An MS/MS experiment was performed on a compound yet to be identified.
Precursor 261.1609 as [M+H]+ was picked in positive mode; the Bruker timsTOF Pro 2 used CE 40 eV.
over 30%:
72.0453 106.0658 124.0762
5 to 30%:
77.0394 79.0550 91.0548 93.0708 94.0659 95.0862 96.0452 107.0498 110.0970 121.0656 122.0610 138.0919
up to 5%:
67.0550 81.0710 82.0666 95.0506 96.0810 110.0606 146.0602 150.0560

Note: [M+H]+ assumed; M = 261.1609 - 1.0073 = 260.1536 Da.
At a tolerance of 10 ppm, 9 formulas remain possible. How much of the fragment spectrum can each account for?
C12H21FN2O3 0.0 ppm, 72%
C8H20N8S +1.8 ppm, 38%
C15H20N2O2 +4.4 ppm, 99%
C12H24N2O2S -8.6 ppm, 71%
C10H18F2N6 -9.5 ppm, 38%
The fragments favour C15H20N2O2 (+4.4 ppm; RDBE 7).
Formulas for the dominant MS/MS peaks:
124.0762 C7H10NO+, loss of C8H11NO
122.0610 C7H8NO+, loss of C8H13NO
107.0498 C7H7O+, loss of C8H14N2O
106.0658 C7H8N+, loss of C8H13NO2
94.0659 C6H8N+, loss of C9H13NO2
93.0708 C7H9+, loss of C8H12N2O2
79.0550 C6H7+, loss of C9H14N2O2
77.0394 C6H5+, loss of C9H16N2O2; phenyl
72.0453 C3H6NO+, loss of C12H15NO
Annotated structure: 3-amino-N-(2-hydroxy-5-methylphenyl)bicyclo[2.2.1]heptane-2-carboxamide (C15H20N2O2), Cc1ccc(O)c(NC(=O)C2C3CCC(C3)C2N)c1
